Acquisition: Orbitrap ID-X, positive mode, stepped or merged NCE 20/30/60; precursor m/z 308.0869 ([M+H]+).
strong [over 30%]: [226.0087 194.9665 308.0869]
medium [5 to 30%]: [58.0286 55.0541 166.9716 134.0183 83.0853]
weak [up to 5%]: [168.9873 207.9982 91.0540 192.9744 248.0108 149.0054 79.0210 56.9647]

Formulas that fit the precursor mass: C16H18ClNOS (-0.5 ppm), C11H18ClF4NS (+3.8 ppm), C13H19ClFNO2S (-4.2 ppm); 24 CHNOPSFCl formulas within 5 ppm. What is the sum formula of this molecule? C16H18ClNOS. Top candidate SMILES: CN(C(=O)c1sc2ccccc2c1Cl)C1CCCCC1.
